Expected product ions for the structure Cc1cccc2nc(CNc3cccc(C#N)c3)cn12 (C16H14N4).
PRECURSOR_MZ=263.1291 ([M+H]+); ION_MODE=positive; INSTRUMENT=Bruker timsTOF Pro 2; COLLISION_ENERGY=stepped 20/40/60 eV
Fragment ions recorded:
92.0504	8	C6H6N+
117.0470	7	C7H5N2+
119.0612	16	C7H7N2+
145.0774	100	C9H9N2+
263.1300	2	C16H15N4+
